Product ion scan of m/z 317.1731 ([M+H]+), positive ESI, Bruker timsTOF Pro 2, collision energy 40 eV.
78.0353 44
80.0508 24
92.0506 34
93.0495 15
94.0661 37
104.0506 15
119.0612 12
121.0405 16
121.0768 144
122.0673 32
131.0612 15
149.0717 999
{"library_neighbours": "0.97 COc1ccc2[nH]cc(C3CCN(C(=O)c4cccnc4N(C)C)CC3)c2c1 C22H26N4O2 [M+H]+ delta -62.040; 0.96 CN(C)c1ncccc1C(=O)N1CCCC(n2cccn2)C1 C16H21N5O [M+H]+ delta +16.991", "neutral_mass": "316.1648", "formula": "C15H20N6O2", "fragments": "149.0717 C8H9N2O+; 121.0768 C7H9N2+; 92.0506 C6H6N+; 78.0353 C5H4N+", "groups": "amide, pyridine", "smiles": "CN(C)c1ncccc1C(=O)NCC1CCC(c2ncn[nH]2)O1"}
